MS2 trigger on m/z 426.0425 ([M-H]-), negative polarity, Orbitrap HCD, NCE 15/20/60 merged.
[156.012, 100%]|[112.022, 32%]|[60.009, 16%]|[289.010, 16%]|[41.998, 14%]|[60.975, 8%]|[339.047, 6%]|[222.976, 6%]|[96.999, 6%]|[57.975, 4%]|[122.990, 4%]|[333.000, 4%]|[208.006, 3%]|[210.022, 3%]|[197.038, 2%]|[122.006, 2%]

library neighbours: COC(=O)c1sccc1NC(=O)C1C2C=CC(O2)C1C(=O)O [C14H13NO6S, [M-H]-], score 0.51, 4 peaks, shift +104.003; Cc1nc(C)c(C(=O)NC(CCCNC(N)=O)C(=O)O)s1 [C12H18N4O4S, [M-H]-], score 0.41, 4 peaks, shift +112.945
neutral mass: 427.0508
candidate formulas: C11H17F3NO11P (+1.5 ppm), C16H17N3O7S2 (-2.4 ppm), C10H16F3N3O10S (-2.5 ppm), C22H15F2NO2S2 (-3.4 ppm), C11H15ClFN7O6S (+4.8 ppm); 139 CHNOPSFCl formulas within 5 ppm
formula: C16H17N3O7S2
diagnostic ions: 41.998 = cyanate
name: cefoxitin
smiles: COC1(NC(=O)Cc2cccs2)C(=O)N2C(C(=O)O)=C(COC(N)=O)CSC21
